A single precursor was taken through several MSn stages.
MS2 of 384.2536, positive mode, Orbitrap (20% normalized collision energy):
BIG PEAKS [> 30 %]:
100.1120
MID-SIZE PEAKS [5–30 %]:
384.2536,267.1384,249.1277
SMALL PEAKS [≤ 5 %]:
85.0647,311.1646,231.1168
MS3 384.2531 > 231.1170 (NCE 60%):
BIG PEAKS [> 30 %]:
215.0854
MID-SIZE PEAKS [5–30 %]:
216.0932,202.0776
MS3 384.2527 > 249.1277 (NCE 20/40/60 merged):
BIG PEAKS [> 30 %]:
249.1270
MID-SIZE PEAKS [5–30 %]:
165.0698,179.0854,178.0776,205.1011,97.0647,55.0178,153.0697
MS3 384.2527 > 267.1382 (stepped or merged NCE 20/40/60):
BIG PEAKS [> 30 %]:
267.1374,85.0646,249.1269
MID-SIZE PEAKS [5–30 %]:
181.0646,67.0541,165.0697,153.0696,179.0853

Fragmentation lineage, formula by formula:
C24H34NO3+ -(C6H19NO3)-> C18H15+
C24H34NO3+ -(C6H17NO2)-> C18H17O+
C24H34NO3+ -(C6H15NO)-> C18H19O2+
{"adduct": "[M+H]+", "formula": "C24H33NO3", "class": "Benzenoids / Naphthalenes", "smiles": "CCN(CC)CCOC(=O)C(Cc1cccc2ccccc12)CC1CCCO1", "name": "nafronyl"}
